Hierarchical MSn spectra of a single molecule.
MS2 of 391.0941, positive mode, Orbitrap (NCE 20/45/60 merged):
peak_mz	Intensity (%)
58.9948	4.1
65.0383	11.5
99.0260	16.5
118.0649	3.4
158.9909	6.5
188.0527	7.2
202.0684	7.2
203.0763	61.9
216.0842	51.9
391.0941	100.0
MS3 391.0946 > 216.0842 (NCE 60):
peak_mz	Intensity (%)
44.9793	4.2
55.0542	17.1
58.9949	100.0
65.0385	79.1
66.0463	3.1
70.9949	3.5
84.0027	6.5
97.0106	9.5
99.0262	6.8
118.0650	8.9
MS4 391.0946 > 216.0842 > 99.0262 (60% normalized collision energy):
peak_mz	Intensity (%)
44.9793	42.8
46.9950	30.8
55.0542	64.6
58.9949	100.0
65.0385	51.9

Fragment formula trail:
C19H20FN2O2S2+ -(C6H6FNO2S)-> C13H14NS+ -(C8H7N)-> C5H7S+
adduct: [M+H]+
formula: C19H19FN2O2S2
smiles: Cc1cccc(-c2nc(C)c(CCNS(=O)(=O)c3ccccc3F)s2)c1
